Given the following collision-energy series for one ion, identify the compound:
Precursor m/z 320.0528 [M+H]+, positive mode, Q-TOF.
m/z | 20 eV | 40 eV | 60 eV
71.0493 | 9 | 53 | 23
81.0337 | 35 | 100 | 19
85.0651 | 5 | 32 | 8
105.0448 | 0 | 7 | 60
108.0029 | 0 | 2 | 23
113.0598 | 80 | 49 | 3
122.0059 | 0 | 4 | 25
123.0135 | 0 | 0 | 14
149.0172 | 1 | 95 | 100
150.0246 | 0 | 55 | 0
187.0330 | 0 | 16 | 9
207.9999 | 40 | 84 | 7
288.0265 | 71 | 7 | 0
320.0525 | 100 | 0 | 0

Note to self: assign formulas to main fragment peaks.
288.0265 C13H10N3OS2+, 207.9999 C8H6N3S2+, 113.0598 C6H9O2+, 85.0651 C5H9O+, 81.0337 C5H5O+, 71.0493 C4H7O+
Formula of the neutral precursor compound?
C14H13N3O2S2
Structure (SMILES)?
n12c(SC3CC(C(=O)OC)C3)nnc1sc1ccccc12
